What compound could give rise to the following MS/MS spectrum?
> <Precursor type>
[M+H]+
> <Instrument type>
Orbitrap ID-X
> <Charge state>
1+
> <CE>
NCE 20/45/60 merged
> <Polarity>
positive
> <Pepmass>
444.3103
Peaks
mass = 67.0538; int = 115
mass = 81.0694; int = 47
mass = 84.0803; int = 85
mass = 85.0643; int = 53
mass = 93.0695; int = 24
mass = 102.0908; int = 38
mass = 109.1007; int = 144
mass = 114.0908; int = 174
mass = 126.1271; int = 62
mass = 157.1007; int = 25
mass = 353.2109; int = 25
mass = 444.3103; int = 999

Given [M+H]+, one obtains M = 444.3103 - 1.0073 = 443.3030 Da.
Of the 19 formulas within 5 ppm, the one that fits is C27H41NO4 (-1.2 ppm, RDBE 8).
Explained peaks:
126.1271 C8H16N+, loss of C19H26O4
114.0908 C6H12NO+, loss of C21H30O3
109.1007 C8H13+, loss of C19H29NO4
102.0908 C5H12NO+, loss of C22H30O3
85.0643 C5H9O+, loss of C22H33NO3
84.0803 C5H10N+, loss of C22H32O4; tetrahydropyridinium (piperidine type)
81.0694 C6H9+, loss of C21H33NO4
67.0538 C5H7+, loss of C22H35NO4
Result: Yibeissine | C27H41NO4 | CC1=C2C(O)C3C(CC(=O)C4CC(O)CCC43C)C2CCC12OC1CC(C)CNC1C2C
Which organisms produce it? Fritillaria pallidiflora
